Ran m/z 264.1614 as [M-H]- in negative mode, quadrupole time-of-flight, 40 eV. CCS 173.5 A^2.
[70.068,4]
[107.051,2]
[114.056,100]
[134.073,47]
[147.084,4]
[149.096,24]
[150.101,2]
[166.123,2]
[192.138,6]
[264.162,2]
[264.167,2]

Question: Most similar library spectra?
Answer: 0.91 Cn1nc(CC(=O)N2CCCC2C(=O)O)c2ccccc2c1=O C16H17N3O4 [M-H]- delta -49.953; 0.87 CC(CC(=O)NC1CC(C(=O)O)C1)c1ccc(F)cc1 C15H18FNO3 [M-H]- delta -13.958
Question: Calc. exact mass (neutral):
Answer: 265.1678
Question: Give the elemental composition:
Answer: C15H23NO3
Question: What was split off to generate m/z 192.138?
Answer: C3H4O2
Question: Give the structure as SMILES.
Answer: CC(C)=CC1C(C(=O)NC2CC(C(=O)O)C2)C1(C)C
